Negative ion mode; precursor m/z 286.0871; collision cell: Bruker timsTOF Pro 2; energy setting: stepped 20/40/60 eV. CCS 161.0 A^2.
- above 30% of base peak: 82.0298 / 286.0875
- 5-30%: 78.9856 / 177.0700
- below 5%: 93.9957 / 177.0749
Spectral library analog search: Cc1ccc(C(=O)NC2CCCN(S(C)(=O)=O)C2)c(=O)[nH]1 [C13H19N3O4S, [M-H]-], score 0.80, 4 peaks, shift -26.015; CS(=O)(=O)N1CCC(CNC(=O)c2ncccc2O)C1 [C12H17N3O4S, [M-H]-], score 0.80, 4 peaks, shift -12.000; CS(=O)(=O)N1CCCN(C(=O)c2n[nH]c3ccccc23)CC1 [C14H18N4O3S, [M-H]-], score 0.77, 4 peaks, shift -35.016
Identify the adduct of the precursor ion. [M-H]-
What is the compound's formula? C11H17N3O4S
What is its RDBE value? 5
Annotated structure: Cc1cc(C(=O)N2CCCC(NS(C)(=O)=O)C2)no1
